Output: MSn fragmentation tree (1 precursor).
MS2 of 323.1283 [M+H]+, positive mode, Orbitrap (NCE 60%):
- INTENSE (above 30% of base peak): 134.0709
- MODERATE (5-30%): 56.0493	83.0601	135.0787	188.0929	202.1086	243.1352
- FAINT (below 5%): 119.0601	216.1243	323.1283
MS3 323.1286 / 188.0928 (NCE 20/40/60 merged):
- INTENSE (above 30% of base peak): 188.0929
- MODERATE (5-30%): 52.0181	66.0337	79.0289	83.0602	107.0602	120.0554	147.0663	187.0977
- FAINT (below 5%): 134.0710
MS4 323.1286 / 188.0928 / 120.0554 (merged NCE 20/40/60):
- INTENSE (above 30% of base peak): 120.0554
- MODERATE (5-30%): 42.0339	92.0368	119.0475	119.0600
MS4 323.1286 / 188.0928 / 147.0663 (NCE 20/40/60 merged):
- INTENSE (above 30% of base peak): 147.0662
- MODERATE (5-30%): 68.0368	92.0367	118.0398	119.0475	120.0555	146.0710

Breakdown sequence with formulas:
C13H19N6O2S+, minus C4H9NO2S gives C9H10N5+, minus C3H4N2 gives C6H6N3+
C13H19N6O2S+, minus C4H9NO2S gives C9H10N5+, minus C2H3N gives C7H7N4+
1. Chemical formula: C13H18N6O2S
2. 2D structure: C1CN(S(C)(=O)=O)CCN1c1ccc(-n2ccnc2C)nn1
